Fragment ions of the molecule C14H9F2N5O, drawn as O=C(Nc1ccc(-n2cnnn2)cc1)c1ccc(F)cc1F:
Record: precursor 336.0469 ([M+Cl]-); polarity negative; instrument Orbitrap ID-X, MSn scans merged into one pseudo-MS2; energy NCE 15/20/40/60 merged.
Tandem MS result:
93.015=81.3 C6H2F-; 113.021=44.0 C6H3F2-; 131.049=10.5; 158.036=47.8; 223.055=21.0; 251.050=16.1; 252.058=100.0; 300.070=69.0 C14H8F2N5O-
